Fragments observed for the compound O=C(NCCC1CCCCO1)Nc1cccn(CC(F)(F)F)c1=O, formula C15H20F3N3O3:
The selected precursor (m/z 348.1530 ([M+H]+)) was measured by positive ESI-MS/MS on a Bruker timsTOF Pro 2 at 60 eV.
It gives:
81.045 40
93.045 8
98.040 7
109.040 11
110.048 15
143.043 21
153.047 16
163.048 32
173.053 100
193.059 58
199.032 34
219.037 18
